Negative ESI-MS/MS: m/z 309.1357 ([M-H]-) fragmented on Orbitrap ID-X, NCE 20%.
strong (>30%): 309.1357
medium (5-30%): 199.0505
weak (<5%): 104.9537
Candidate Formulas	C17H18N4O2 (0.0 ppm), C13H23FO7 (+0.6 ppm), C14H27FO2S2 (-2.2 ppm), C11H24Cl2N6 (-3.1 ppm); 17 CHNOPSFCl formulas within 5 ppm
Formula	C17H18N4O2
Precursor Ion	C17H17N4O2-
Fragments	199.0505 C11H7N2O2-
Smiles	Cn1cccc1CNC(=O)CCc1nc(=O)c2ccccc2[nH]1
